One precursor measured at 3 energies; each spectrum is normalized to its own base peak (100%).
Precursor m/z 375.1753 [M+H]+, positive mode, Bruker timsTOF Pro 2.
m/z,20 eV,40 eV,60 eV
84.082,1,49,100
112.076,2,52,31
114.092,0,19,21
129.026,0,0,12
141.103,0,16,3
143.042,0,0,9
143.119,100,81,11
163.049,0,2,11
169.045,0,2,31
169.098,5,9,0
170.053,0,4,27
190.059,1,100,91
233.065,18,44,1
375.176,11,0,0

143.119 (C7H15N2O+) is most intense at low collision energy but is overtaken by 84.082 (C5H10N+) at high collision energy.
Main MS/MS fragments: 233.065 C8H8F3N4O+; 190.059 C7H7F3N3+; 170.053 C7H6F2N3+; 143.119 C7H15N2O+; 141.103 C7H13N2O+; 129.026 C5H3F2N2+; 114.092 C6H12NO+; 112.076 C6H10NO+. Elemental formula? C15H21F3N6O2. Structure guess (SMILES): CNC(=O)C1CCCN(C(=O)NCCNc2nccc(C(F)(F)F)n2)C1.
